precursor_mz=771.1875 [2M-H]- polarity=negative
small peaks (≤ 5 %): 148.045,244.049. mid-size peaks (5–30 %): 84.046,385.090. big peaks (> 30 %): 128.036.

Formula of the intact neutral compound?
C16H22N2O5S2
Fragment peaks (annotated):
385.090 C16H21N2O5S2-; 148.045 C5H10NO2S-; 128.036 C5H6NO3-; 84.046 C4H6NO-
Predicted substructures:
carboxylic acid, amide, sulfonamide, piperidine, thiophene
Which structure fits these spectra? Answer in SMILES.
O=C(O)C1CC1C(=O)NCCc1ccc(S(=O)(=O)N2CCCCC2)s1
Which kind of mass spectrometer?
Bruker timsTOF Pro 2
Which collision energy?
60 eV
CCS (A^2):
254.8
